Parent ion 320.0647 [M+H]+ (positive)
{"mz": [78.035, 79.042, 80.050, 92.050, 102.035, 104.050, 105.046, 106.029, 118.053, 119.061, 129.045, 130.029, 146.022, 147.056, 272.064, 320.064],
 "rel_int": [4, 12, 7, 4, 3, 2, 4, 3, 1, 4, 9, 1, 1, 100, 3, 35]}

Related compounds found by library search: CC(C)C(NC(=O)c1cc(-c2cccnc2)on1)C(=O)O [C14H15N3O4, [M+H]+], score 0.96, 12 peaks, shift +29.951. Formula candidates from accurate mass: C10H20ClFNO3PS (+0.1 ppm), C15H8F3N3O2 (+1.8 ppm), C9H18FNO6S2 (+4.6 ppm); 74 CHNOPSFCl formulas within 10 ppm. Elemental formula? C15H8F3N3O2. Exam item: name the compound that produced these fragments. 5-(pyridin-3-yl)-N-(2,3,4-trifluorophenyl)-1,2-oxazole-3-carboxamide. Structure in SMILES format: O=C(Nc1ccc(F)c(F)c1F)c1cc(-c2cccnc2)on1. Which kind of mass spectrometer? Bruker timsTOF Pro 2. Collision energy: stepped 20/40/60 eV. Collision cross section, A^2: 179.1.
